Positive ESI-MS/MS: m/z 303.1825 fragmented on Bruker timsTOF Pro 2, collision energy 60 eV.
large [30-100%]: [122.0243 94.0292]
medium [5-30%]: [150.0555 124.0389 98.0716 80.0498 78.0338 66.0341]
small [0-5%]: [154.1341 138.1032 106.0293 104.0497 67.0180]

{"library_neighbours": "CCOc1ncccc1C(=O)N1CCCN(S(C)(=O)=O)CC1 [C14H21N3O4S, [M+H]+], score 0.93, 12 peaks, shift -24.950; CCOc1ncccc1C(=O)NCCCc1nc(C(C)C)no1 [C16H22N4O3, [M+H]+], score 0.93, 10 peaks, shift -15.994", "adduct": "[M+H]+", "candidate_formulas": "C8H24ClFN8O (+2.2 ppm), C16H22N4O2 (+3.1 ppm), C11H20F2N8 (-8.9 ppm); 17 CHNOPSFCl formulas within 10 ppm", "formula": "C16H22N4O2", "fragments": "122.0243 C6H4NO2+, 98.0716 C4H8N3+, 94.0292 C5H4NO+, 78.0338 C5H4N+, 66.0341 C4H4N+", "groups": "amide; pyridine; pyrazole", "smiles": "CCOc1ncccc1C(=O)Nc1cc(C(C)(C)C)nn1C"}
